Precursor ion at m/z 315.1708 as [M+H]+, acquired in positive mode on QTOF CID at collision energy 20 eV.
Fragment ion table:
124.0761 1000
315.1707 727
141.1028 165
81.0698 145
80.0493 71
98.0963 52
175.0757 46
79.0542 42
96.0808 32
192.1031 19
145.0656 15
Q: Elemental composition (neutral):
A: C18H22N2O3
Q: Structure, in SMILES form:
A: O=C(NCC1(c2ccc3c(c2)OCO3)CC1)N1CC2CCC1C2
Q: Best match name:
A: N-{[1-(1,3-dioxaindan-5-yl)cyclopropyl]methyl}-2-azabicyclo[2.2.1]heptane-2-carboxamide
